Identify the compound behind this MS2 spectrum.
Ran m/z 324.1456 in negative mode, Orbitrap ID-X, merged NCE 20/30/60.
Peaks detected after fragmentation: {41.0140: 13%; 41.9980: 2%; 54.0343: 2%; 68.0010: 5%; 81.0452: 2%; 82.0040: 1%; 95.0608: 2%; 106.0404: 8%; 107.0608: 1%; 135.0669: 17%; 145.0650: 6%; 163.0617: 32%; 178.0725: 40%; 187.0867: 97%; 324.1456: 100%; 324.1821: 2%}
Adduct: [M-H]-
Formula: C17H19N5O2
Groups: amide, benzene ring, pyrazole
Smiles: Cc1cc(-c2nnc(NC(=O)Cc3ccc(C)c(C)c3)o2)n(C)n1
